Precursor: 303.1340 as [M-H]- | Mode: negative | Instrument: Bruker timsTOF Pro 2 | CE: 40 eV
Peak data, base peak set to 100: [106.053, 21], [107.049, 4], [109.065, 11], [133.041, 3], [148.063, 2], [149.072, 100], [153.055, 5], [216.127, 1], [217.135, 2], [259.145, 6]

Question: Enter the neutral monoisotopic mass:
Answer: 304.1423
Question: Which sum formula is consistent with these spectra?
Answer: C16H20N2O4
Question: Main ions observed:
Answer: 259.145 C15H19N2O2-, 149.072 C8H9N2O-, 109.065 C7H9O-
Question: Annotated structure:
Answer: CC(=O)Nc1ccc(NC(=O)CC2(C(=O)O)CCCC2)cc1
Question: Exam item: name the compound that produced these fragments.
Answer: 1-{[(4-acetamidophenyl)carbamoyl]methyl}cyclopentane-1-carboxylic acid
